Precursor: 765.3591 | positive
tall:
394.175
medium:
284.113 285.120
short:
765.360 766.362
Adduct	[2M+Na]+
Formula	C20H25N3O4
Fragments	394.175 C20H25N3NaO4+
Instrument	Bruker timsTOF Pro 2
Collision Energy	20/40/60 eV combined
Ccs	267.4
